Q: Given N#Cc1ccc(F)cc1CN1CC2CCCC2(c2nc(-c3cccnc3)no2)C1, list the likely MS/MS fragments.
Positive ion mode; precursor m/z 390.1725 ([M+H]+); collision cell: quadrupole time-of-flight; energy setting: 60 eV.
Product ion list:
# strong [> 30 %]
134.040
# medium [5–30 %]
79.054,81.070,105.045,107.030,121.040,136.056,214.098
CCS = 191.1
